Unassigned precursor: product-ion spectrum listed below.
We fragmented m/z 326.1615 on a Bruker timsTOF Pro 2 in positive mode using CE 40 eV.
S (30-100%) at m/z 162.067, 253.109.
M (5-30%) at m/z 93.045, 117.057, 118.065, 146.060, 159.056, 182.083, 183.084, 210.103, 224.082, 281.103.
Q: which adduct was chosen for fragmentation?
[M+H]+
Precursor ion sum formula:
C17H20N5O2+
Top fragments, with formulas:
281.103 C15H13N4O2+, 253.109 C14H13N4O+, 162.067 C8H8N3O+
Ion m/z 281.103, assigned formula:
C15H13N4O2+
Formula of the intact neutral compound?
C17H19N5O2
Total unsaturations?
11
Which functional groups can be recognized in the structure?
amide; aniline nitrogen; benzene ring; pyridine
Structure, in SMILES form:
CN(C)C(=O)c1cccc(NCCn2nc3ccccn3c2=O)c1
